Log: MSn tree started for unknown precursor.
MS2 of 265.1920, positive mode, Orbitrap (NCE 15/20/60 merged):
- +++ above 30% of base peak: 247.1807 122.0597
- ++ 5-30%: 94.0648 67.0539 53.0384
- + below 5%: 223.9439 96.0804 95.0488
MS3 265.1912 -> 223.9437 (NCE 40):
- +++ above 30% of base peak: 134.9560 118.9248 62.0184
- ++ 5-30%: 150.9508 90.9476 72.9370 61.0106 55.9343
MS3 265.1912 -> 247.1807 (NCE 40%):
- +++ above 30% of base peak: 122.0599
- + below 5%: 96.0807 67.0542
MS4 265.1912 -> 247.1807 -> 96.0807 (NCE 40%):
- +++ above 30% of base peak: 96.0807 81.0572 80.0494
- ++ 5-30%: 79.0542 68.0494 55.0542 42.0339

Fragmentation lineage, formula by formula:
C15H25N2O2+ -(H2O)-> C15H23N2O+ -(C9H13NO)-> C6H10N+
Adduct	[M+H]+
Formula	C15H24N2O2
Smiles	c1cc(C(=O)NCC2(O)CCCCCC2)n(C)c1C
